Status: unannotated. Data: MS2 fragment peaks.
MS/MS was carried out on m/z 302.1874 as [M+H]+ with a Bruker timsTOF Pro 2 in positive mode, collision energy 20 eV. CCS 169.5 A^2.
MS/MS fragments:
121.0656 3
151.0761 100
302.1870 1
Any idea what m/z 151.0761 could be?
C9H11O2+
Substructure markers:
121.0656 = methoxybenzyl
Give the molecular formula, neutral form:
C17H23N3O2
Ring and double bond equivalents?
8
Please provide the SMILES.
COc1ccc(CN2CCCC2c2cnn(C)c2)c(OC)c1
